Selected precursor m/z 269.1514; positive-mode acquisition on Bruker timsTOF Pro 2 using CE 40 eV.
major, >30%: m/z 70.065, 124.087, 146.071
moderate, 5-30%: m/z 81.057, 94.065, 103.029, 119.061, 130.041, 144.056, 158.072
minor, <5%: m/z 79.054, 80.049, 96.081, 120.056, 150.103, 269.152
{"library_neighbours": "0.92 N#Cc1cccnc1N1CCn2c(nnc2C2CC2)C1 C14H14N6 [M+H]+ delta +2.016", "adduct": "[M+H]+", "candidate_formulas": "C14H16N6 (+1.8 ppm), C13H20N2O4 (+6.8 ppm), C10H22ClFN4O (-9.3 ppm); 18 CHNOPSFCl formulas within 10 ppm", "formula": "C14H16N6", "precursor_ion": "C14H17N6+", "fragments": "146.071 C8H8N3+; 124.087 C6H10N3+; 103.029 C6H3N2+", "groups": "nitrile, pyridine", "smiles": "CC(C)c1nnc2n1CCN(c1ccc(C#N)cn1)C2"}
